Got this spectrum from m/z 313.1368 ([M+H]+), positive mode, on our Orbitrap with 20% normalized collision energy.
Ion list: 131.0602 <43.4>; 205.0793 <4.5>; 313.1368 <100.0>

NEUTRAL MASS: 312.1296
PRECURSOR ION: C18H21N2OS+
FRAGMENTS: 205.0793 C11H13N2S+; 131.0602 C8H7N2+
FORMULA: C18H20N2OS
RDBE: 10
GROUPS: thioether; benzene ring; imidazole
SMILES: Cc1cccc(OCCCSCc2nc3ccccc3[nH]2)c1
